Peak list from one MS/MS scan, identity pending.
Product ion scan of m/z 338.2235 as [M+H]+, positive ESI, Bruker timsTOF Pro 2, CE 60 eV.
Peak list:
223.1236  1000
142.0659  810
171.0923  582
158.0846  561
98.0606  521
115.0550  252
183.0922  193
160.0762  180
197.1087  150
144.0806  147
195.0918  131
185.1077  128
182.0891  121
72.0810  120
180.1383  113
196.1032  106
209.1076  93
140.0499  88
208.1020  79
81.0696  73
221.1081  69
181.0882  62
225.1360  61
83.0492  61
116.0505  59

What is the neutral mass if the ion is [M+H]+? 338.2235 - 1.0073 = 337.2162 Da.
Filtering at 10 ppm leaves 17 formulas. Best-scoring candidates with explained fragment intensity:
C21H27N3O +2.4 ppm, 95%
C19H32NO2P -2.5 ppm, 80%
C14H24FN9 +7.0 ppm, 77%
Preferred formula C21H27N3O -- +2.4 ppm, RDBE 10, strongest fragment support.
Candidate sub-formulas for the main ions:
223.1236 C15H15N2+, loss of C6H13NO
197.1087 C13H13N2+, loss of C8H15NO
195.0918 C13H11N2+, loss of C8H17NO
183.0922 C12H11N2+, loss of C9H17NO
171.0923 C11H11N2+, loss of C10H17NO
158.0846 C10H10N2+, loss of C11H18NO
144.0806 C10H10N+, loss of C11H18N2O
142.0659 C10H8N+, loss of C11H20N2O
98.0606 C5H8NO+, loss of C16H20N2
Fragmentation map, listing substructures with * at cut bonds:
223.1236 *C1CCN(c2cc(C)c3ccccc3n2)CC1
158.0846 *N(*)c1cc(C)c2ccccc2n1
144.0806 *c1cc(C)c2ccccc2n1
142.0659 *c1cc(C)c2ccccc2n1
On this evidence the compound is 2-[1-(4-methylquinolin-2-yl)piperidin-4-yl]-1-(pyrrolidin-1-yl)ethan-1-one (C21H27N3O), SMILES Cc1cc(N2CCC(CC(=O)N3CCCC3)CC2)nc2ccccc12.
